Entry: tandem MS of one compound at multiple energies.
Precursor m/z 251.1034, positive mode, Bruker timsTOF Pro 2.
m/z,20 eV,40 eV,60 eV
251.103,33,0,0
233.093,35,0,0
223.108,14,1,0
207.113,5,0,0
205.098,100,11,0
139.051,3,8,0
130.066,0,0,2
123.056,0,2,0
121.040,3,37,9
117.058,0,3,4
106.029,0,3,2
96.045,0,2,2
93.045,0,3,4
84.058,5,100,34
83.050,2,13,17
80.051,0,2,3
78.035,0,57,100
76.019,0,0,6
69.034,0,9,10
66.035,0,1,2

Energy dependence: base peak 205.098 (C11H13N2O2+) at low CE -> 78.035 (C5H4N+) at high CE.
Question: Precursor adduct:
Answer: [M+H]+
Question: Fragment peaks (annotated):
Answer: 233.093 C12H13N2O3+; 223.108 C11H15N2O3+; 205.098 C11H13N2O2+; 121.040 C6H5N2O+; 84.058 C5H8O+; 83.050 C5H7O+; 78.035 C5H4N+; 69.034 C4H5O+
Question: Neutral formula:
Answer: C12H14N2O4
Question: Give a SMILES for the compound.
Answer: N(C(=O)c1ccnc(C(=O)O)c1)C1(C)CCOC1
